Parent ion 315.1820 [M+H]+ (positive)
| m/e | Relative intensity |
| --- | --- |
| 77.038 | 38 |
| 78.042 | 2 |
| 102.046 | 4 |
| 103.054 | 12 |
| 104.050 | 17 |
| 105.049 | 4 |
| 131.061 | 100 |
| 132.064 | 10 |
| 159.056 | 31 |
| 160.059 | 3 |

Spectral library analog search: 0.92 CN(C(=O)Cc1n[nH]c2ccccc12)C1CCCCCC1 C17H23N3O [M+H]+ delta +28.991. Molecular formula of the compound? C17H22N4O2. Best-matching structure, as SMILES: Cc1c(C(=O)NC2CCN(C(=O)C(C)C)C2)ccc2[nH]ncc12. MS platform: Bruker timsTOF Pro 2. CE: 60 eV. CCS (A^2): 179.3.
